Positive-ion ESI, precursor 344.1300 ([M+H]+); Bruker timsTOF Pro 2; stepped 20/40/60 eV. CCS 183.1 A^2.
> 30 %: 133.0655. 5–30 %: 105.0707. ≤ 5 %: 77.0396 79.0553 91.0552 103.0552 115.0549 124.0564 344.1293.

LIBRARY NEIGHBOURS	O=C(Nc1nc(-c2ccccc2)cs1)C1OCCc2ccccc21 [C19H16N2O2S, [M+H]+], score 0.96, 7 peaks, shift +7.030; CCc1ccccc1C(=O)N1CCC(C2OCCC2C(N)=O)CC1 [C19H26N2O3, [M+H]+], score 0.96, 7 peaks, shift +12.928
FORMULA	C19H18FNO4
SMILES	c1cccc2c1C(CC(=O)Nc1ccc(CC(=O)O)c(F)c1)OCC2
